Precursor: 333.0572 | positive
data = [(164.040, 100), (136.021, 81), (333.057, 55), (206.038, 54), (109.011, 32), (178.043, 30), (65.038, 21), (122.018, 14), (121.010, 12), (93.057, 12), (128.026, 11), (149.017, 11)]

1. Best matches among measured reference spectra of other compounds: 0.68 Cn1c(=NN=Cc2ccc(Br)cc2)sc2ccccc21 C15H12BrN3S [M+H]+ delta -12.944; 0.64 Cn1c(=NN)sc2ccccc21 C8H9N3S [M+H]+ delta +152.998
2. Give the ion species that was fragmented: [M+H]+
3. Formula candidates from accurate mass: C15H13ClN4OS (+0.2 ppm), C8H12F4N6S2 (-0.5 ppm), C14H11F3O6 (-2.6 ppm), C11H14FN4O3PS (-2.7 ppm); 50 CHNOPSFCl formulas within 5 ppm
4. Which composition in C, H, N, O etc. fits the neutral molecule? C15H13ClN4OS
5. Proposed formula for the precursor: C15H14ClN4OS+
6. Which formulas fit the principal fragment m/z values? 206.038 C9H8N3OS+; 178.043 C8H8N3S+; 164.040 C8H8N2S+; 128.026 C6H7ClN+; 93.057 C6H7N+
7. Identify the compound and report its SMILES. Cn1c(=NNC(=O)Nc2ccc(Cl)cc2)sc2ccccc21
8. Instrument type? Orbitrap ID-X, MSn scans merged into one pseudo-MS2
9. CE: merged NCE 20/30/40/60
